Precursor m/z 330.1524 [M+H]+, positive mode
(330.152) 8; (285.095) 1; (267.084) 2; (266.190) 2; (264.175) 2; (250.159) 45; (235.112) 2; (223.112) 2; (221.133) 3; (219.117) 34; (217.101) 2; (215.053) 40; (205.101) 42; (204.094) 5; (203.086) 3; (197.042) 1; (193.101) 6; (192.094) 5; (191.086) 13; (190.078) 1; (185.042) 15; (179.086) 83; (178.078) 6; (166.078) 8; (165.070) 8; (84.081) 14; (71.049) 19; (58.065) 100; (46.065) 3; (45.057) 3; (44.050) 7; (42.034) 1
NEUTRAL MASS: 329.1449
FORMULA: C19H23NO2S
FRAGMENTS: 250.159 C18H20N+; 179.086 C14H11+; 58.065 C3H8N+
DIAGNOSTIC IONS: 58.065 = dimethyliminium
SMILES: CN(C)CCCC1c2ccccc2-c2ccccc2CS1(=O)=O
INSTRUMENT: Orbitrap ID-X
COLLISION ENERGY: NCE 45
